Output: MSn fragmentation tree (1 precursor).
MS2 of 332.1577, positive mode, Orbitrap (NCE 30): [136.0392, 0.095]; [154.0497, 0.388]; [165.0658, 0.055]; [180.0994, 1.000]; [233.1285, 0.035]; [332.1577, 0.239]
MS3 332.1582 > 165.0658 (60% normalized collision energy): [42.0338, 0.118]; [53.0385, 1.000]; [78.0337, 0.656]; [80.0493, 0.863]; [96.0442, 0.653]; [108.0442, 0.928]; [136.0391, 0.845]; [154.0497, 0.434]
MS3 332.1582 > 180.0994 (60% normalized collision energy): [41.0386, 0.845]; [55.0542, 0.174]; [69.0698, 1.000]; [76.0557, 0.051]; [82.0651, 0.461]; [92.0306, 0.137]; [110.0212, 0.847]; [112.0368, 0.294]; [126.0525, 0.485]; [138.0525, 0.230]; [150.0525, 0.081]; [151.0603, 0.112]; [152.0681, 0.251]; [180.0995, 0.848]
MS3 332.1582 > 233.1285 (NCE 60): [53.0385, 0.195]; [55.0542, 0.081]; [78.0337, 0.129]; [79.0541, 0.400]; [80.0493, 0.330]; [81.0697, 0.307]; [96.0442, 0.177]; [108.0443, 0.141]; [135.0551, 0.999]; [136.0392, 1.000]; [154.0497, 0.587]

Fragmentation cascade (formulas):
C15H21F3N3O2+ -(C7H12F3N)-> C8H9N2O2+
C15H21F3N3O2+ -(C7H8N2O2)-> C8H13F3N+
C15H21F3N3O2+ -(C2H4F3N)-> C13H17N2O2+
Adduct	[M+H]+
Formula	C15H20F3N3O2
Smiles	Cn1cccc(C(=O)NCC2CCN(CC(F)(F)F)CC2)c1=O
